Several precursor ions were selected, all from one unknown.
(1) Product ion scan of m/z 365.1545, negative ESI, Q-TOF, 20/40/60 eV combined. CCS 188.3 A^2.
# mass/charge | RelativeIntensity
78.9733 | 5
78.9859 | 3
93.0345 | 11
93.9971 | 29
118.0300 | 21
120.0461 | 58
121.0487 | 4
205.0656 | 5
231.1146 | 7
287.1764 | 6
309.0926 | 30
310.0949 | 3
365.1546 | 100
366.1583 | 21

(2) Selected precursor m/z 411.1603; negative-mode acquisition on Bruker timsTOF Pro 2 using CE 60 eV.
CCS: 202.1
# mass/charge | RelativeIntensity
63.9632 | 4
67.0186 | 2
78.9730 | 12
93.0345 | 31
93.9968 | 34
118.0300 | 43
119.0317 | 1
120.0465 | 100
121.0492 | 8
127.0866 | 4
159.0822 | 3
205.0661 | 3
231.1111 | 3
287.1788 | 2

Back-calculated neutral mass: 366.1618 from 365.1545 as [M-H]-; 366.1621 from 411.1603 as [M+HCOO]-.
1. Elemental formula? C18H26N2O4S
2. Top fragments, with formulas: from the [M+HCOO]- precursor, 120.0465 C7H6NO-, 118.0300 C7H4NO-, 93.9968 CH4NO2S-, 93.0345 C6H5O-, 78.9730 HNO2S-
3. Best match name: N-(2,2-dimethyl-3,4-dihydro-2H-1-benzopyran-4-yl)-1-methanesulfonylpiperidine-4-carboxamide
4. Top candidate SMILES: CC1(C)CC(NC(=O)C2CCN(S(C)(=O)=O)CC2)c2ccccc2O1
